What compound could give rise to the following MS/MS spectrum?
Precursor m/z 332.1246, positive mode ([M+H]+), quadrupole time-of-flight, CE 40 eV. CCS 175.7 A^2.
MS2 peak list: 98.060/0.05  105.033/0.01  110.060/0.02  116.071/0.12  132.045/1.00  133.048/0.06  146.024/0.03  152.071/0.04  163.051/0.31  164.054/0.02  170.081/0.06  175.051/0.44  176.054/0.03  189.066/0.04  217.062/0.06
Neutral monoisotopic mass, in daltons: 331.1168
Elemental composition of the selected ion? C16H18N3O5+
Annotate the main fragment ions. 217.062 C11H9N2O3+; 175.051 C9H7N2O2+; 163.051 C8H7N2O2+; 132.045 C8H6NO+; 116.071 C5H10NO2+
Determine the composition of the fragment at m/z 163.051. C8H7N2O2+
Anyone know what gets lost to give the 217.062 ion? C5H9NO2
Formula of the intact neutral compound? C16H17N3O5
In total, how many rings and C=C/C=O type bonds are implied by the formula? 10
Which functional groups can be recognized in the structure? carboxylic acid, amide, benzene ring, pyrrolidine, pyrimidine
2D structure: O=C(O)C1CCN(C(=O)CCn2c(=O)[nH]c(=O)c3ccccc32)C1
